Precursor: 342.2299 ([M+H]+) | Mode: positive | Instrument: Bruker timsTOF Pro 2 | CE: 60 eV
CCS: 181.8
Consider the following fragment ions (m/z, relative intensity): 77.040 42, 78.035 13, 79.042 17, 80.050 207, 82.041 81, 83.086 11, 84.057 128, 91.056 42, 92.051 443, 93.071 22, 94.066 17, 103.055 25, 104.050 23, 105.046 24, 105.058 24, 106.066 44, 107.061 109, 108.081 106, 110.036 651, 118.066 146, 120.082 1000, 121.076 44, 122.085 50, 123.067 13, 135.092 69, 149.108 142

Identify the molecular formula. C19H27N5O. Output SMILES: CCC(c1ccncc1)N(C)C(=O)Nc1ccnn1C1CCCCC1.
